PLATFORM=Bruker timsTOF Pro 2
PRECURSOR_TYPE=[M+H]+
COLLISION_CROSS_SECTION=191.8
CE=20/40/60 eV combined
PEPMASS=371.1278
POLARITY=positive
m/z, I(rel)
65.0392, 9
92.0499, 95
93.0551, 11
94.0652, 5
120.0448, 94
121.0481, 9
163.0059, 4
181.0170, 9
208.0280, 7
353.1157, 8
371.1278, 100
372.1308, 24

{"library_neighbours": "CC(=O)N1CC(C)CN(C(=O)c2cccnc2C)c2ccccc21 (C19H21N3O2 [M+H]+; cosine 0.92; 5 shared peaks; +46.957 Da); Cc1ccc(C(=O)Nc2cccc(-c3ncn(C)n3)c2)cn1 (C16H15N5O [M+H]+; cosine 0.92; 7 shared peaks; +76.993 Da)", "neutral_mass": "370.1197", "formula": "C19H19ClN4O2", "smiles": "N(CCC)(Cc1nc2cc(Cl)ccc2c(=O)[nH]1)C(=O)c1ccnc(C)c1"}
